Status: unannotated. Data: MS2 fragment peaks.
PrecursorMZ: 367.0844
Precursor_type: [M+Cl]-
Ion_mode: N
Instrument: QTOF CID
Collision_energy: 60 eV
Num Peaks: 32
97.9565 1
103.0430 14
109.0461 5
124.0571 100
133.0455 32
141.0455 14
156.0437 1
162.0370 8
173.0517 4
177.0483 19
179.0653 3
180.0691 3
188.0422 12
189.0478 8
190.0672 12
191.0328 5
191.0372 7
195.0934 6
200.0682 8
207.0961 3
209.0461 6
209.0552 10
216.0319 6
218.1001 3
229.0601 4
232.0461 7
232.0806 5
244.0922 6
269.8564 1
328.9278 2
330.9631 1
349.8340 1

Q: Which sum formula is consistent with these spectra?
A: C15H16F4N2O2
Q: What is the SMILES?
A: Cc1c(F)cc(C(=O)NCC(F)(F)F)cc1NC(=O)C1CC1C
